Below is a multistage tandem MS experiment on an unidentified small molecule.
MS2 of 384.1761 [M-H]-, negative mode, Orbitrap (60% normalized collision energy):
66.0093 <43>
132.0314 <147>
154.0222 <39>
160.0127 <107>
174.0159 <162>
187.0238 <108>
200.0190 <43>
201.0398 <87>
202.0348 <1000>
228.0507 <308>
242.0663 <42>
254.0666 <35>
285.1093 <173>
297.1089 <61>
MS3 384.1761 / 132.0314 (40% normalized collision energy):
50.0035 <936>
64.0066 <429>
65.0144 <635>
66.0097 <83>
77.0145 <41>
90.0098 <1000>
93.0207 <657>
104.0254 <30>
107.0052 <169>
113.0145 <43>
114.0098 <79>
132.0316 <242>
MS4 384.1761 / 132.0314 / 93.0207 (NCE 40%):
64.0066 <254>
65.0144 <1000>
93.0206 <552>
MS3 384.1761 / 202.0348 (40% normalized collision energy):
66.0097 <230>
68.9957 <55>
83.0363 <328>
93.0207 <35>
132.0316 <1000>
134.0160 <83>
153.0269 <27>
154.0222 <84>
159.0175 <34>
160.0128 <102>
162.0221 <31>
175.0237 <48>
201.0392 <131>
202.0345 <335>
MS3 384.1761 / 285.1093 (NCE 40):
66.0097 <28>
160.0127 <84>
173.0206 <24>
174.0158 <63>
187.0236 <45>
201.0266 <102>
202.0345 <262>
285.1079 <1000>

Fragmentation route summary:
C16H21F3N7O-, minus C11H19F3N2O gives C5H2N5-, minus C2HN gives C3HN4-
C16H21F3N7O-, minus C10H18N2O gives C6H3F3N5-
C16H21F3N7O-, minus C5H9NO gives C11H12F3N6-
Based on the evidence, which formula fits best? C16H22F3N7O. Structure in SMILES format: CCCNC(=O)CN1CCC(Nc2cc(C(F)(F)F)nc3ncnn23)CC1.
